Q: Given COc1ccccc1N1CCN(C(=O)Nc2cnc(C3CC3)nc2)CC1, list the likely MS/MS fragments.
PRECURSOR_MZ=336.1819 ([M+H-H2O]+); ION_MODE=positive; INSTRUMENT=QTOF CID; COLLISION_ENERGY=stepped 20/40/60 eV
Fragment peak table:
- 132.056 0.83
- 160.051 0.63
- 162.067 0.12
- 175.124 0.13
- 176.131 0.11
- 294.136 0.08
- 336.183 1.00
CCS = 174.5
